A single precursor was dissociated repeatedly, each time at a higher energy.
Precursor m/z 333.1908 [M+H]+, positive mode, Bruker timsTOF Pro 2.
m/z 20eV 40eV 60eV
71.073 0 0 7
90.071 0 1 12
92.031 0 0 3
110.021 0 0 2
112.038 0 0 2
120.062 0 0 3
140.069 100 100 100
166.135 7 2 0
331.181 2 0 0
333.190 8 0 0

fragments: 140.069 C5H9F3N+
formula: C15H23F3N4O
name: 2-[methyl(2,2,2-trifluoroethyl)amino]-1-[4-(3-methyl-1H-pyrazol-4-yl)piperidin-1-yl]propan-1-one
smiles: C(=O)(C(C)N(C)CC(F)(F)F)N1CCC(c2c[nH]nc2C)CC1
